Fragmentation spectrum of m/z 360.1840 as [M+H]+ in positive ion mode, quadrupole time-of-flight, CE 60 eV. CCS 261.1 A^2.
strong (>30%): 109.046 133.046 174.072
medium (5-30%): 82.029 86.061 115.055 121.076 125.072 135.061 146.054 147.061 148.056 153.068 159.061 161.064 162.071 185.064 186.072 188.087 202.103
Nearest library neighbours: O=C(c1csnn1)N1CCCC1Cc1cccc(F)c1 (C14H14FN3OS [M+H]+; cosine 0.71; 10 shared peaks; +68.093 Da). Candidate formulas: C12H28Cl2FN7 (0.0 ppm), C15H31F2NO2S2 (+0.8 ppm), C18H22FN5O2 (+2.7 ppm), C16H30N3O2PS (-8.1 ppm); 51 CHNOPSFCl formulas within 10 ppm. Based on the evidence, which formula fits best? C18H22FN5O2. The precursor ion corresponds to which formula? C18H23FN5O2+. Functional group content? amide; benzene ring; pyrrolidine; aryl fluoride. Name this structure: 2-(4-{2-[(4-fluorophenyl)methyl]pyrrolidine-1-carbonyl}-1H-1,2,3-triazol-1-yl)-N,N-dimethylacetamide. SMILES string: CN(C)C(=O)Cn1cc(C(=O)N2CCCC2Cc2ccc(F)cc2)nn1.
